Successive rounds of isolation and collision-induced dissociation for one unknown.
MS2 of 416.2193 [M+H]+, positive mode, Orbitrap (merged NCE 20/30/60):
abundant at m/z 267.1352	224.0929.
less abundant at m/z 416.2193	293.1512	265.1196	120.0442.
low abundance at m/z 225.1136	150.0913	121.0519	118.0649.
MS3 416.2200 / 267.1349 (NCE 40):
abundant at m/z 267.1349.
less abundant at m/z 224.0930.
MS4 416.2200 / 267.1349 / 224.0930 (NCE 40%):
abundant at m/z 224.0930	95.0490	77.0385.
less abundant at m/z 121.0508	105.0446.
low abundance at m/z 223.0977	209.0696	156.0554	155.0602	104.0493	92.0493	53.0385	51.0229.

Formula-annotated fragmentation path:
C23H26N7O+, minus C9H11NO gives C14H15N6+, minus C2H5N gives C12H10N5+
FORMULA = C23H25N7O
SMILES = COc1ccccc1N1CCN(c2nc(Nc3ccccc3)c3cnn(C)c3n2)CC1
NAME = 6-[4-(2-methoxyphenyl)piperazin-1-yl]-1-methyl-N-phenyl-1H-pyrazolo[3,4-d]pyrimidin-4-amine
